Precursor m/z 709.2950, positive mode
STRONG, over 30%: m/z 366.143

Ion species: [2M+Na]+. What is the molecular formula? C18H21N3O4. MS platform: Bruker timsTOF Pro 2. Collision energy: 20/40/60 eV combined. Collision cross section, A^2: 255.9.
